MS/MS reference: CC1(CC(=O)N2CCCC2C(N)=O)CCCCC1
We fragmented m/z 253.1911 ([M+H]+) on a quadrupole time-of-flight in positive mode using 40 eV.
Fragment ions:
70.0667=13
71.0701=9
92.0496=7
97.1021=100
115.0875=10
